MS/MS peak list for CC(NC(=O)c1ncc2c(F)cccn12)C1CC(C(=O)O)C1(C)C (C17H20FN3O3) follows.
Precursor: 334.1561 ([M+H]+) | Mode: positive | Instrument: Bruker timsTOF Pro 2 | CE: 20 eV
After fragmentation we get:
101.0602 227 <C5H9O2+> / 109.1016 387 <C8H13+> / 137.0514 22 <C7H6FN2+> / 137.0964 30 <C9H13O+> / 163.0305 425 <C8H4FN2O+> / 180.0570 916 <C8H7FN3O+> / 206.0726 279 <C10H9FN3O+> / 272.1558 24 <C16H19FN3+> / 316.1458 999 <C17H19FN3O2+> / 334.1565 554 <C17H21FN3O3+>
